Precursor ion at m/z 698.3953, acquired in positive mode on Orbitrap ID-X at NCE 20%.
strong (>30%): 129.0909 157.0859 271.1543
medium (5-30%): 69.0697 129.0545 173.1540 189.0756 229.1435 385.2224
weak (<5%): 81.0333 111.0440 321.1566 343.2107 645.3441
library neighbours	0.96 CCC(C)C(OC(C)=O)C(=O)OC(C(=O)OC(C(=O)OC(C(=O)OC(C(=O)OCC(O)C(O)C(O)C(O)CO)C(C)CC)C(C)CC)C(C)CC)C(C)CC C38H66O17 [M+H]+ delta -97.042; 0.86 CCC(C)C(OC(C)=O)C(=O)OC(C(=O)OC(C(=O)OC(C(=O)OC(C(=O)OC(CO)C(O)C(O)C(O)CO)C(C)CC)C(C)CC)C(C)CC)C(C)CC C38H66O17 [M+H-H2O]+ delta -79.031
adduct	[M+NH4]+
neutral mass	680.3619
formula	C32H56O15
precursor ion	C32H60NO15+
fragments	385.2224 C20H33O7+, 271.1543 C14H23O5+, 229.1435 C12H21O4+, 189.0756 C8H13O5+, 157.0859 C8H13O3+, 129.0909 C7H13O2+, 129.0545 C6H9O3+, 69.0697 C5H9+
rdbe	5
smiles	CCC(C)C(OC(C)=O)C(=O)OC(C(=O)OC(C(=O)OC(C(=O)OCC(O)C(O)C(O)C(O)CO)C(C)CC)C(C)CC)C(C)CC
